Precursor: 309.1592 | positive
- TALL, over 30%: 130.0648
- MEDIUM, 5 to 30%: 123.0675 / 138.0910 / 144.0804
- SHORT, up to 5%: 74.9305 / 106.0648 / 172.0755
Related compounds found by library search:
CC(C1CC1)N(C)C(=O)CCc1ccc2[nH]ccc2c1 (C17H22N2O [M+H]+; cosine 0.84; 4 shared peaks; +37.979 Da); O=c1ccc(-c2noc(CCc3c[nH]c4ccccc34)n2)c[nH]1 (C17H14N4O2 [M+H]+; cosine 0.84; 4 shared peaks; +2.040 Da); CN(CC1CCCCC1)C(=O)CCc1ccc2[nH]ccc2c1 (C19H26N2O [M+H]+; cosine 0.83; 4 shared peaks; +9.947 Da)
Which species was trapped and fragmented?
[M+H]+
Possible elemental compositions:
C19H20N2O2 (-1.8 ppm), C10H22FN6O2P (-2.2 ppm), C12H20N8S (-4.0 ppm); 14 CHNOPSFCl formulas within 5 ppm
Write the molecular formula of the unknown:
C19H20N2O2
Structure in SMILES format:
COc1ccc(C)cc1NC(=O)CCc1cccc2[nH]ccc12
Identify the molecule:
3-(1H-INDOL-4-YL)-N-(2-METHOXY-5-METHYLPHENYL)PROPANAMIDE
Instrument:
Orbitrap ID-X
CE:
60% (normalized)
